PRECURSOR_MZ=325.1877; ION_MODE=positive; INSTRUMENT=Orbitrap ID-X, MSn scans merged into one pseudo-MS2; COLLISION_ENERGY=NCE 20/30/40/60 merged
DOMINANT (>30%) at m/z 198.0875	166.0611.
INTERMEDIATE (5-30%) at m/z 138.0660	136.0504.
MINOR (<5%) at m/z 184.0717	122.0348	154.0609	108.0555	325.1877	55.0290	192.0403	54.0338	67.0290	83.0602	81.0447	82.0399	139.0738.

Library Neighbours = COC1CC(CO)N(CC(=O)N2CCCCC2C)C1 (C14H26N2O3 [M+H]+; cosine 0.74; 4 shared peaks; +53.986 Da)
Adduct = [M+H]+
Candidate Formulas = C15H24N4O4 (+2.1 ppm), C16H20N8 (-2.1 ppm), C13H26F2N4OS (+2.7 ppm), C13H29N2O5P (-3.0 ppm), C10H25ClN8O2 (+4.7 ppm); 12 CHNOPSFCl formulas within 5 ppm
Formula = C15H24N4O4
Groups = ester; methoxy; urea; imidazole
Smiles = N(C(=O)NCCCC(C)C)c1nc2n(c1C(=O)OC)CCOC2
